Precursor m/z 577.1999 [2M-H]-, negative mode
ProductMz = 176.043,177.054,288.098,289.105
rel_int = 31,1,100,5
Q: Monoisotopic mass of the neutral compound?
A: 289.1038
Q: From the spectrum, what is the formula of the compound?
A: C12H14F3N3O2
Q: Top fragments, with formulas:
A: 176.043 C6H5F3N3-
Q: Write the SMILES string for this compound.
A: Cc1nc(NC2CCCC2C(=O)O)cc(C(F)(F)F)n1
Q: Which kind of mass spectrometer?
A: Bruker timsTOF Pro 2
Q: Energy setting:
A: 20/40/60 eV combined
Q: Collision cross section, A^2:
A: 227.5
